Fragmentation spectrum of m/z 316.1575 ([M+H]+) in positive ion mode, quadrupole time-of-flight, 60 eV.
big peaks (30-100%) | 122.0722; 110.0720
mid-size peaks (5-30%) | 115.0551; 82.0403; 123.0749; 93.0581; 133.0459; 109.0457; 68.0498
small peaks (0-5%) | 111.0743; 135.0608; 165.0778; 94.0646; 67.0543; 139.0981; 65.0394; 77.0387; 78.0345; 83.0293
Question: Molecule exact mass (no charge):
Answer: 315.1495
Question: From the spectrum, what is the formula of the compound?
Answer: C16H18FN5O
Question: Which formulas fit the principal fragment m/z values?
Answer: 135.0608 C9H8F+; 133.0459 C9H6F+; 109.0457 C7H6F+; 82.0403 C3H4N3+; 68.0498 C4H6N+
Question: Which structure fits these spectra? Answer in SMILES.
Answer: O=C(NCc1nnc2n1CCC2)NC1(c2cccc(F)c2)CC1
